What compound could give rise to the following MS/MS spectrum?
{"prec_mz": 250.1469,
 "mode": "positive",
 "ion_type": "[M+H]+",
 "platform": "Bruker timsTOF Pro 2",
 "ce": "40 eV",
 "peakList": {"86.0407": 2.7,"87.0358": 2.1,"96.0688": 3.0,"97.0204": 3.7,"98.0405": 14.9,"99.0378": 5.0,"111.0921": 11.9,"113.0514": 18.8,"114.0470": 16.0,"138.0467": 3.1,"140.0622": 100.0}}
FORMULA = C12H16FN5
SMILES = CC(C)c1nccn1CCNc1ncc(F)cn1
